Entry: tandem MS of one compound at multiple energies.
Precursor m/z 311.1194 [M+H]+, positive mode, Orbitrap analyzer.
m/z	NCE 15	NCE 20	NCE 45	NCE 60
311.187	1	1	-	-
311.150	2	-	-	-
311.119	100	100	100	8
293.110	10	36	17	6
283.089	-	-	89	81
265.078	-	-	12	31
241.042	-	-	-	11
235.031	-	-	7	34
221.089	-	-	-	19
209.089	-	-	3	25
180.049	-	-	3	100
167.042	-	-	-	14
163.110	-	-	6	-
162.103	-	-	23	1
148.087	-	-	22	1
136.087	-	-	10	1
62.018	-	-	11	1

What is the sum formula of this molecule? C15H16F2N2O3. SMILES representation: CCCNc1c(F)cc2c(=O)c(C(=O)O)cn(CC)c2c1F.
